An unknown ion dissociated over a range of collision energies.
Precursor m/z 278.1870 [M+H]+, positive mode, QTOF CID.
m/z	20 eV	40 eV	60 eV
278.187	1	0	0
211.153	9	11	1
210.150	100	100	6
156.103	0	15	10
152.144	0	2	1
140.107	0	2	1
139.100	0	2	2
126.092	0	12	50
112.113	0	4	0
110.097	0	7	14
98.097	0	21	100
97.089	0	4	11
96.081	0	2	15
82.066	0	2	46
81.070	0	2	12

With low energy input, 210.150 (C12H20NO2+) is the prominent product ion; with high energy input, 98.097 (C6H12N+) is.
{"fragments": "210.150 C12H20NO2+, 156.103 C8H14NO2+, 126.092 C7H12NO+, 110.097 C7H12N+, 98.097 C6H12N+, 97.089 C6H11N+, 96.081 C6H10N+, 82.066 C5H8N+", "formula": "C15H23N3O2", "smiles": "C(OCCC=C)C(=O)N1CCCCC1Cn1cccn1", "name": "2-(but-3-en-1-yloxy)-1-{2-[(1H-pyrazol-1-yl)methyl]piperidin-1-yl}ethan-1-one"}
